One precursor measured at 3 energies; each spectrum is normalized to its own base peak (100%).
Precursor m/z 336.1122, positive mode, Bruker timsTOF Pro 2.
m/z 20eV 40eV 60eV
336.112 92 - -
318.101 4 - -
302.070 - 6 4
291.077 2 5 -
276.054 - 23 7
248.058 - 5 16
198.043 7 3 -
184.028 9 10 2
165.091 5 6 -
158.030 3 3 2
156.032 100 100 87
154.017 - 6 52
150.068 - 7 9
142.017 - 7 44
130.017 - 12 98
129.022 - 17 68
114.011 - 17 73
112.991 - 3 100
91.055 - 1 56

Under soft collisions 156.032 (C6H7ClN3+) leads; under hard collisions 112.991 (C4H2ClN2+) leads.
Which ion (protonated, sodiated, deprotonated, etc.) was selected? [M+H]+
Annotated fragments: 276.054 C13H11ClN3O2+; 248.058 C12H11ClN3O+; 156.032 C6H7ClN3+; 154.017 C6H5ClN3+; 142.017 C5H5ClN3+; 130.017 C4H5ClN3+; 112.991 C4H2ClN2+; 91.055 C7H7+
Elemental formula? C16H18ClN3O3
Structure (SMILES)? COc1ccc(C2CN(c3ncc(Cl)cn3)CCO2)cc1OC
